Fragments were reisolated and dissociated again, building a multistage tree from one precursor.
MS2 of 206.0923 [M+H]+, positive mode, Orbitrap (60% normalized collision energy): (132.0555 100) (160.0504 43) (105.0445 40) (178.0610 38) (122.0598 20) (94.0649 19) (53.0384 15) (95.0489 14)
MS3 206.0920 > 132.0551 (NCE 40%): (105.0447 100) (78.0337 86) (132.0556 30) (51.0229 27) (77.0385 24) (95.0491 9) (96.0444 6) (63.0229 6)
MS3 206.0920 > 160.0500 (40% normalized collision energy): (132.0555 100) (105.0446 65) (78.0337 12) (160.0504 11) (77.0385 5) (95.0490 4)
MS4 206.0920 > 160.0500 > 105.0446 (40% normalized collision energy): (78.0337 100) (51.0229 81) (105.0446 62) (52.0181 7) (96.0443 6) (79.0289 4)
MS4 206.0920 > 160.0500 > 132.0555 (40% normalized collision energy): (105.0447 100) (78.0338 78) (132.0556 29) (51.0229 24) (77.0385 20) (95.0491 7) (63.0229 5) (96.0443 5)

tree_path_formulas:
C10H12N3O2+ -(C3H6O2)-> C7H6N3+
C10H12N3O2+ -(C2H6O)-> C8H6N3O+ -(C2HNO)-> C6H5N2+
C10H12N3O2+ -(C2H6O)-> C8H6N3O+ -(CO)-> C7H6N3+
Question: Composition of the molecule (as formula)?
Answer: C10H11N3O2
Question: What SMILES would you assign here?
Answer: CCn1ncc2cc(C(=O)O)c(C)nc21
